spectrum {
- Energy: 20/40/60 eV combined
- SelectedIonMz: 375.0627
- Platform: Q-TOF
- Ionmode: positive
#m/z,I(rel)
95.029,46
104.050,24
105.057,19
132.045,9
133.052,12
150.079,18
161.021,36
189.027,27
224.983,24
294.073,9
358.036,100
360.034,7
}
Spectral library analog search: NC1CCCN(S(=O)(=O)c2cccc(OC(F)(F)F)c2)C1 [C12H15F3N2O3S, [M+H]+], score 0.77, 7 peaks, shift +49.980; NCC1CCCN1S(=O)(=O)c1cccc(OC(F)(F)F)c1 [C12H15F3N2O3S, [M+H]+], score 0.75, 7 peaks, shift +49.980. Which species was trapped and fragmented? [M+H]+. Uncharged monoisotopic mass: 374.0548. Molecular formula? C15H13F3N2O4S. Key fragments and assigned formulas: 358.036 C15H11F3NO4S+; 224.983 C7H4F3O3S+; 161.021 C7H4F3O+; 105.057 C7H7N+; 104.050 C7H6N+. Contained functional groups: amide; aniline nitrogen; sulfonamide; benzene ring; trifluoromethyl. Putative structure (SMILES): CN(c1ccccc1C(N)=O)S(=O)(=O)c1ccc(OC(F)(F)F)cc1.
